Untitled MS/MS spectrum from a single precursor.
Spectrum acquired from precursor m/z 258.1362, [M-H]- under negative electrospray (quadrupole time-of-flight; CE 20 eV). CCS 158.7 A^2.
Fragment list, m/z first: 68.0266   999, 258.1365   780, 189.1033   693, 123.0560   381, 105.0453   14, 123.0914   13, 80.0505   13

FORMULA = C13H17N5O
SMILES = Cc1cc[nH]c1C(=O)N1CCCC1Cn1ccnn1
